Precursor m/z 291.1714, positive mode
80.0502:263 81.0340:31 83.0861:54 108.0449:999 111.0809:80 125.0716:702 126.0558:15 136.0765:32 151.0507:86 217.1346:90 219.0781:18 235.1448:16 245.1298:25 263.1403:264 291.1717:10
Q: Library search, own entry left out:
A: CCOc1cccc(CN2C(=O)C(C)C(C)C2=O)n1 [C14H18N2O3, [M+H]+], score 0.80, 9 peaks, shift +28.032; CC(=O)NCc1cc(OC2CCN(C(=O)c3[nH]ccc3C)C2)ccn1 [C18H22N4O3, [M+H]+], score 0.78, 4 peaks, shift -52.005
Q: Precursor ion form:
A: [M+H]+
Q: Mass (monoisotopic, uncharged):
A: 290.1630
Q: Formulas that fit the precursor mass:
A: C16H22N2O3 (+3.7 ppm), C14H24F2N2S (+4.5 ppm), C9H19FN8O2 (+9.0 ppm), C13H23F5O (-9.6 ppm), C16H25ClF2 (+9.8 ppm); 16 CHNOPSFCl formulas within 10 ppm
Q: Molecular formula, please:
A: C16H22N2O3
Q: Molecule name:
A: 1-[(6-ethoxypyridin-2-yl)methyl]-3,3-diethylpyrrolidine-2,5-dione
Q: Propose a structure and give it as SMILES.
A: CCOc1cccc(CN2C(=O)CC(CC)(CC)C2=O)n1
Q: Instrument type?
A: Bruker timsTOF Pro 2
Q: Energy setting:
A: 40 eV
Q: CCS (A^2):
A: 165.8
